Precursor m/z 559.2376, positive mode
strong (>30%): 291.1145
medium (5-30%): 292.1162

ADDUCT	[2M+Na]+
FORMULA	C13H20N2O2S
PRECURSOR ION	C26H40N4NaO4S2+
INSTRUMENT	Bruker timsTOF Pro 2
COLLISION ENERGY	40 eV
CCS	231.6
